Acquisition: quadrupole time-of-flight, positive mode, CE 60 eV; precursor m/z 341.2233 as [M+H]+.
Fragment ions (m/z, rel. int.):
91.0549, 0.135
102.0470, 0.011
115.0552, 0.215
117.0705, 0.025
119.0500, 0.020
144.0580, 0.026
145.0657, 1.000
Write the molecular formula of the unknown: C21H28N2O2
Annotated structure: c12ccc(C)cc1cc(CNC1CCN(C(=O)C3CC3)CC1CC)o2
